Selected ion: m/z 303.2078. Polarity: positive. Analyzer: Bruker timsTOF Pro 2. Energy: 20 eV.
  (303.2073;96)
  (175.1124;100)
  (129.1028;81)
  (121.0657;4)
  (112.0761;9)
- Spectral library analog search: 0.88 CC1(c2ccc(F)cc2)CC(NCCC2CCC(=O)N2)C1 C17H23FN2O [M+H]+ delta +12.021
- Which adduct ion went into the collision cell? [M+H]+
- Possible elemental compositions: C18H26N2O2 (+3.6 ppm), C8H24F2N8O2 (+4.9 ppm), C11H23FN8O (+8.7 ppm), C15H27F5 (-9.2 ppm), C23H26 (-9.7 ppm); 13 CHNOPSFCl formulas within 10 ppm
- Suggest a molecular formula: C18H26N2O2
- Precursor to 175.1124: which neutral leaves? C6H12N2O
- Assigned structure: COc1ccc(C2(NC(=O)C3CCN(C)C3)CCCC2)cc1
